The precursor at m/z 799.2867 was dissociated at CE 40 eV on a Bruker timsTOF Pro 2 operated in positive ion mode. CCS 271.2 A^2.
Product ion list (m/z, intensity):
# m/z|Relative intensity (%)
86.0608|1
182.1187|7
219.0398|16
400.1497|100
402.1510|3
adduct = [2M+H]+
neutral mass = 399.1406
formula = C18H20F3N3O4
precursor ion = C36H41F6N6O8+
smiles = CCc1ccc(C2COCCN2C(=O)Nc2cnc(C(F)(F)F)cc2OC)o1
